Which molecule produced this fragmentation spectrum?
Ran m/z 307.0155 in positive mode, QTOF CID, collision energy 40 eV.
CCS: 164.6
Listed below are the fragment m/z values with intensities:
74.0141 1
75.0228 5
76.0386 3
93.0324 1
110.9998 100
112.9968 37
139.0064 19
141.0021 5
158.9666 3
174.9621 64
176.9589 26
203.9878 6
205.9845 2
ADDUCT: [M+H]+
FORMULA: C10H11ClN2O5S
SMILES: O=C(O)CNC(=O)CNS(=O)(=O)c1ccccc1Cl
NAME: 2-[2-(2-chlorobenzenesulfonamido)acetamido]acetic acid
